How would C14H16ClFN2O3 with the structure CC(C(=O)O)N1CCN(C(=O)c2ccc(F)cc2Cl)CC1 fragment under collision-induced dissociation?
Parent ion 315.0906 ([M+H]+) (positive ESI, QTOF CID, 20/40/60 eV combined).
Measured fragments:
- above 30% of base peak: 128.9908, 156.9867, 315.0913
- 5-30%: 108.9844, 269.0862
- below 5%: 113.1078, 226.0440, 272.0496
Collision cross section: 171.6
